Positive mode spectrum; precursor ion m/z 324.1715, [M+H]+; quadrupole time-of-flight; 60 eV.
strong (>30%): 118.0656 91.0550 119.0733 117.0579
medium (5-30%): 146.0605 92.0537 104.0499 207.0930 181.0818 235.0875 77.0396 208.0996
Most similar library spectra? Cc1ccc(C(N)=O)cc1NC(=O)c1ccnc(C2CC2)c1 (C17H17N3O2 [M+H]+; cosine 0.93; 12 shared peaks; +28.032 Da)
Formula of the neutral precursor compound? C19H21N3O2
Connectivity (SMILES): CCNC(=O)c1ccc(C)c(NC(=O)c2ccnc(C3CC3)c2)c1
